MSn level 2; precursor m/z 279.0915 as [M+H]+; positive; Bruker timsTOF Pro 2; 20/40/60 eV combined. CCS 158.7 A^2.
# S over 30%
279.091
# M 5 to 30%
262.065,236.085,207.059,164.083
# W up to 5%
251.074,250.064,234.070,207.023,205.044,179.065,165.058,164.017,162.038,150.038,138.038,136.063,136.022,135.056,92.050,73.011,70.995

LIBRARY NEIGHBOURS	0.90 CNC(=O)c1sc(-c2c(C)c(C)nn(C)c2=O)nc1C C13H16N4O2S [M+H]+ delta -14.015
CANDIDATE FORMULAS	C12H14N4O2S (+1.7 ppm), C9H12F2N4O4 (+5.6 ppm), C14H12F2N2O2 (-8.8 ppm), C11H19Cl2F3 (+9.5 ppm); 35 CHNOPSFCl formulas within 10 ppm
FORMULA	C12H14N4O2S
NEUTRAL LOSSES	H3N (ammonia) to 262.065, CHNO (isocyanic acid) to 236.085, CH3NO (formamide (or NH3 + CO)) to 234.070
NAME	4-methyl-2-(2,5,6-trimethyl-3-oxo-2,3-dihydropyridazin-4-yl)-1,3-thiazole-5-carboxamide
SMILES	Cc1nc(-c2c(C)c(C)nn(C)c2=O)sc1C(N)=O
